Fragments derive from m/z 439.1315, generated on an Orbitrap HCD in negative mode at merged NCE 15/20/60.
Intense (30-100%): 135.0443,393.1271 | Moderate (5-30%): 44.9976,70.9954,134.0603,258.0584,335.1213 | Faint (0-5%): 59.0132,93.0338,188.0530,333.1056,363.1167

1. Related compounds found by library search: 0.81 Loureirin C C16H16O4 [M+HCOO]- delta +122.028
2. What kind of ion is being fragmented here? [M+HCOO]-
3. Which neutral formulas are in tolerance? C15H24F5O4P (+0.2 ppm), C18H18N8OS (+2.2 ppm), C19H32Cl2S2 (+2.7 ppm), C10H22F4N8S2 (-3.0 ppm), C22H22N2O3S (-4.6 ppm); 77 CHNOPSFCl formulas within 5 ppm
4. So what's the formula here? C22H22N2O3S
5. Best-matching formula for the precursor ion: C23H23N2O5S-
6. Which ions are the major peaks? 393.1271 C22H21N2O3S-; 335.1213 C20H19N2OS-; 258.0584 C14H12NO2S-; 135.0443 C8H7O2-; 134.0603 C8H8NO-
7. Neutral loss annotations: CH2O2 (formic acid from the adduct) to 393.1271
8. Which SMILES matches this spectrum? CC(=O)c1ccc(OCC(=O)NCc2sc(-c3ccccc3C)nc2C)cc1
